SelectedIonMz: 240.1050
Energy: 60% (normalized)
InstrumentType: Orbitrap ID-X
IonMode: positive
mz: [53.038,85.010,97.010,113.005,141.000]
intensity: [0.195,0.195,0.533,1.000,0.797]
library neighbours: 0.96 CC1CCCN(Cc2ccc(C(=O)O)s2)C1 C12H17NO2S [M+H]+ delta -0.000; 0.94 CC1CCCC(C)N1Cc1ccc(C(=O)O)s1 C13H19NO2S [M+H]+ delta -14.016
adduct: [M+H]+
formula: C12H17NO2S
rdbe: 5
groups: carboxylic acid; tertiary amine; piperidine; thiophene
smiles: CC1CCCCN1Cc1ccc(C(=O)O)s1
